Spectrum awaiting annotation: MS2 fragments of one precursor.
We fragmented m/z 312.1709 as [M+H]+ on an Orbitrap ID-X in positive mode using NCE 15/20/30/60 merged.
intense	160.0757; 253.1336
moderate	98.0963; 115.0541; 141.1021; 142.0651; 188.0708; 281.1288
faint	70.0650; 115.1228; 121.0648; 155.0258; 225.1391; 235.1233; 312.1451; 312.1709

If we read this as [M+H]+, the neutral should be 312.1709 - 1.0073 = 311.1636 Da.
The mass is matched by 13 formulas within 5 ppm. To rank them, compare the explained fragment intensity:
C18H21N3O2 +0.8 ppm, 99%
C8H19F2N9O2 +2.1 ppm, 98%
C9H23FN7O2P +0.4 ppm, 96%
C15H22FN3O3 -2.9 ppm, 87%
C13H22ClN7 +3.5 ppm, 82%
Scoring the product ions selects C18H21N3O2 (mass error +0.8 ppm, RDBE 10).
Fragment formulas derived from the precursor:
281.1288 C17H17N2O2+, loss of methylamine (CH5N)
253.1336 C16H17N2O+, loss of C2H5NO
235.1233 C16H15N2+, loss of C2H7NO2
225.1391 C15H17N2+, loss of C3H5NO2
142.0651 C10H8N+, loss of C8H14N2O2
141.1021 C7H13N2O+, loss of C11H9NO
115.1228 C6H15N2+, loss of C12H7NO2
98.0963 C6H12N+, loss of C12H10N2O2
Formula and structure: C18H21N3O2; CNC(=O)C1(NC(=O)c2cc(C)c3ccccc3n2)CCCC1
